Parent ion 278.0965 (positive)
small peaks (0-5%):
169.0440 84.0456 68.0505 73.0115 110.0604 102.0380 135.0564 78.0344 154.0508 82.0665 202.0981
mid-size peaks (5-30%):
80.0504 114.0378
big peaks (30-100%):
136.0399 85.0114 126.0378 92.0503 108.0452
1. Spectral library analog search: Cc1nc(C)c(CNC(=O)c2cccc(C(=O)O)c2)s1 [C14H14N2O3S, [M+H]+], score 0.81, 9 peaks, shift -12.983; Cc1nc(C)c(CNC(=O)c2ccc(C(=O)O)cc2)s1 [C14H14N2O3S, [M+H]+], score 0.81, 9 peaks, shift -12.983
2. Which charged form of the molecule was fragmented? [M+H]+
3. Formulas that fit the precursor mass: C9H18ClF2NO4 (-0.1 ppm), C13H15N3O2S (+2.6 ppm), C10H13F6NO (-3.3 ppm), C18H12FNO (-3.9 ppm), C15H16ClNO2 (+8.2 ppm); 31 CHNOPSFCl formulas within 10 ppm
4. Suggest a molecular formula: C13H15N3O2S
5. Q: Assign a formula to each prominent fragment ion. 169.0440 C7H9N2OS+; 136.0399 C7H6NO2+; 126.0378 C6H8NS+; 114.0378 C5H8NS+; 108.0452 C6H6NO+; 92.0503 C6H6N+; 80.0504 C5H6N+
6. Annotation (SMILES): Oc1c(C)cncc1C(=O)NCc1sc(C)nc1C
7. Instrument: Bruker timsTOF Pro 2
8. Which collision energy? 60 eV
9. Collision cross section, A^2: 168.2
